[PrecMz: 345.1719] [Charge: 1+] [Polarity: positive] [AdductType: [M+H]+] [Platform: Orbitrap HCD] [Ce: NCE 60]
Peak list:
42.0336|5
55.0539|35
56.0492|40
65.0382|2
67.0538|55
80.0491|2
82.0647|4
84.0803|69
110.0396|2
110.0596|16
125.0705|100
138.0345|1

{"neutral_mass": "344.1649", "diagnostic_ions": "84.0803 = tetrahydropyridinium (piperidine type)", "formula": "C18H21FN4O2", "smiles": "c1ccc(NC(=O)N2CCC(Oc3ncc(CC)cn3)CC2)c(F)c1"}
